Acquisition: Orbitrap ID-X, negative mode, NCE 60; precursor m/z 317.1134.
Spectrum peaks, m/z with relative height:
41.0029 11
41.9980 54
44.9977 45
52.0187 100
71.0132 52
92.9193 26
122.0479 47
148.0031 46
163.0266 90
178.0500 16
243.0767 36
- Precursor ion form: [M-H]-
- Write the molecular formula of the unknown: C16H18N2O5
- Assigned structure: c1(NC(=O)c2cc(OC)c(OC)c(OC)c2)onc2c1CCC2
